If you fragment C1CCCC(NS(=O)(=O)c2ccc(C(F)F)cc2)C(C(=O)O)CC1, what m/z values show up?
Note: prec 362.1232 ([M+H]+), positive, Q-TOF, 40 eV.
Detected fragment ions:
- 91.054 [12.4]
- 109.045 [3.2]
- 109.103 [7.3]
- 118.041 [3.1]
- 120.022 [6.7]
- 125.078 [5.1]
- 132.047 [7.9]
- 141.072 [2.4]
- 145.103 [5.7]
- 151.087 [2.2]
- 165.071 [5.1]
- 169.065 [3.8]
- 183.012 [100.0]
- 192.085 [2.6]
- 195.071 [3.5]
- 210.092 [17.8]
